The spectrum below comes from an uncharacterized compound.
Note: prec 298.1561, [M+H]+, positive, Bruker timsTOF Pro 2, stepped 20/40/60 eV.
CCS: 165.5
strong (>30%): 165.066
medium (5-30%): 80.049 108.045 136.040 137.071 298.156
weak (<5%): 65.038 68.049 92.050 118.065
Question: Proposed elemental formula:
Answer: C17H19N3O2
Question: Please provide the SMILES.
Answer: Cc1nn(C)c(=O)c(C(=O)N2CC(C)c3ccccc32)c1C
